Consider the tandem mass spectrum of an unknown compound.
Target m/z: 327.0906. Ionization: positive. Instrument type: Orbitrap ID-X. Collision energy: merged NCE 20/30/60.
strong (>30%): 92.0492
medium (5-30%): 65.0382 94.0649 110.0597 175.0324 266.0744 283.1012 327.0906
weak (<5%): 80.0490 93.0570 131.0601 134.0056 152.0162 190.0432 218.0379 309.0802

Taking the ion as [M+H]+, the neutral mass is 327.0906 - 1.0073 = 326.0833 Da.
40 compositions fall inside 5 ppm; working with C16H14N4O2S (-1.3 ppm; RDBE 12).
My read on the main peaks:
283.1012 C15H15N4S+, loss of carbon dioxide (CO2)
190.0432 C9H8N3S+, loss of C7H7NO2
175.0324 C9H7N2S+, loss of C7H8N2O2
110.0597 C6H8NO+, loss of C10H7N3OS
94.0649 C6H8N+, loss of C10H7N3O2S
92.0492 C6H6N+, loss of C10H9N3O2S
For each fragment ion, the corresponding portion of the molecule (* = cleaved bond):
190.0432 *NCc1nccnc1-c1cccs1
175.0324 *Cc1nccnc1-c1cccs1
110.0597 *OCc1cccnc1
94.0649 *Cc1cccnc1
Result: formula C16H14N4O2S, SMILES O=C(NCc1nccnc1-c1cccs1)OCc1cccnc1
